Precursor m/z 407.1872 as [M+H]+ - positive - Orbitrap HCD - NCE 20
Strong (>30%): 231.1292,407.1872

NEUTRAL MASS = 406.1805
FORMULA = C23H23FN4O2
SMILES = c1(OC)ccc2c(=O)n(CC3CCN(Cc4ccc(C#N)cc4F)CC3)cnc2c1
